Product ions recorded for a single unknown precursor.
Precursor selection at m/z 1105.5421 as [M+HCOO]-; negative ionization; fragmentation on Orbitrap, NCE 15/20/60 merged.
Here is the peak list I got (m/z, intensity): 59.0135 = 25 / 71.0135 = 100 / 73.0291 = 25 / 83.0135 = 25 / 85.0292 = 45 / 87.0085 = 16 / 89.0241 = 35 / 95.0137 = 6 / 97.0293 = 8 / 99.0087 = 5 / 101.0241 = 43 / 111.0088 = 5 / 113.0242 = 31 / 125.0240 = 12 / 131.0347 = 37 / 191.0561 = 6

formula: C52H84O22
class: Prenol lipids / Terpene glycosides
np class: Terpenoids / Triterpenoids
groups: carboxylic acid, alcohol, glycoside
smiles: CC1(C)CCC2(C(=O)O)C(O)CC3(C)C(=CCC4C5(C)CCC(OC6OC(COC7OCC(O)C(O)C7OC7OCC(O)C(O)C7O)C(O)C(O)C6OC6OC(CO)C(O)C(O)C6O)C(C)(C)C5CCC43C)C2C1
